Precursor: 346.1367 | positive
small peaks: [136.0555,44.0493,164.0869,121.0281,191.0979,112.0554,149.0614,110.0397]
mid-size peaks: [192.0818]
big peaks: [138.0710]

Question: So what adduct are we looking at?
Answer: [M+H]+
Question: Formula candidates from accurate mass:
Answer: C11H17F2N9S (-0.4 ppm), C18H17F2N3O2 (+1.6 ppm), C10H16FN9O4 (-4.4 ppm), C11H28N3O3PS2 (-4.5 ppm); 36 CHNOPSFCl formulas within 5 ppm
Question: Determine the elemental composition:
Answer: C18H17F2N3O2
Question: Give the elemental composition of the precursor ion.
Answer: C18H18F2N3O2+
Question: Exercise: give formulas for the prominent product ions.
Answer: 192.0818 C11H11FNO+; 138.0710 C8H9FN+; 136.0555 C8H7FN+
Question: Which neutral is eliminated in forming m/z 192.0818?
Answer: C7H7FN2O
Question: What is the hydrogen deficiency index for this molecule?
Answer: 11
Question: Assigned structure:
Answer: C1CN(c2ccc(F)c(C)c2)C(=O)C1NC(=O)Nc1ccc(F)cc1
Question: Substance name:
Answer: 3-[1-(4-FLUORO-3-METHYLPHENYL)-2-OXOPYRROLIDIN-3-YL]-1-(4-FLUOROPHENYL)UREA
Question: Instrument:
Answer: Orbitrap ID-X
Question: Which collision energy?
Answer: NCE 60%
